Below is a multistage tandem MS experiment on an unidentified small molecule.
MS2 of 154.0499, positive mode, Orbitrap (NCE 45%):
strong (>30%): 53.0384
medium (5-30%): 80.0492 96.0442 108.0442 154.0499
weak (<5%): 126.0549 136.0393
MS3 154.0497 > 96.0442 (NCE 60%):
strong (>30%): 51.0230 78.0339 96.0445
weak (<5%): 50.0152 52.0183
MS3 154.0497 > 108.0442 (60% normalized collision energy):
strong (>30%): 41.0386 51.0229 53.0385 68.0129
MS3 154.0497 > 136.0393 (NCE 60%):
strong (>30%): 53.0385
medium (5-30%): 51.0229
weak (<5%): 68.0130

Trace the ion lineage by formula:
C7H8NO3+ -(C2H2O2)-> C5H6NO+
C7H8NO3+ -(CH2O2)-> C6H6NO+
C7H8NO3+ -(H2O)-> C7H6NO2+
Adduct	[M+H]+
Formula	C7H7NO3
Smiles	O=C(O)c1coc(C2CC2)n1
